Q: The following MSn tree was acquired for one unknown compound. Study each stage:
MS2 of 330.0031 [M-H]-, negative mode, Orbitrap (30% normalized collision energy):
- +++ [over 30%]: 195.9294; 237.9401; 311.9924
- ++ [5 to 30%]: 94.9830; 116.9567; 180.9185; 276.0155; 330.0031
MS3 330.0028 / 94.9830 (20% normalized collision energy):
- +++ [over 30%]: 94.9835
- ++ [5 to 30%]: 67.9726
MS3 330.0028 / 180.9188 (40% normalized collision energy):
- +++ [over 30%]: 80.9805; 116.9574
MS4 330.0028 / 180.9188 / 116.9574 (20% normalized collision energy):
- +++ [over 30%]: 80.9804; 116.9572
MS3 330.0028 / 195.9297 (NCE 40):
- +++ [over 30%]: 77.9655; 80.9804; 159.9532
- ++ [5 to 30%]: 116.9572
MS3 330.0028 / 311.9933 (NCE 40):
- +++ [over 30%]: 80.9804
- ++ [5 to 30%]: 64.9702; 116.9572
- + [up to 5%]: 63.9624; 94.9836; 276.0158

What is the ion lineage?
C13H13ClNO3S2-, minus C9H11NO gives C4H2ClO2S2-, minus O2S gives C4H2ClS-
C13H13ClNO3S2-, minus C9H10O gives C4H3ClNO2S2-
C13H13ClNO3S2-, minus H2O gives C13H11ClNO2S2-
1. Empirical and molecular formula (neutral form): C13H14ClNO3S2
2. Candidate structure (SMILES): O=S(=O)(NCC(O)Cc1ccccc1)c1ccc(Cl)s1
